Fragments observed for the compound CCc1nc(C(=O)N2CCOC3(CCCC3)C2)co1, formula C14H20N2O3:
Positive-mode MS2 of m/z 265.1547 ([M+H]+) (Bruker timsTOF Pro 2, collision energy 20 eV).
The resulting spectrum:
strong (>30%): 167.082 [C8H11N2O2+] 185.093 [C8H13N2O3+] 265.155 [C14H21N2O3+]
medium (5-30%): 81.070 [C6H9+] 124.040 [C6H6NO2+] 124.113 [C8H14N+] 142.050 168.066 [C8H10NO3+]
CCS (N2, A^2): 160.1
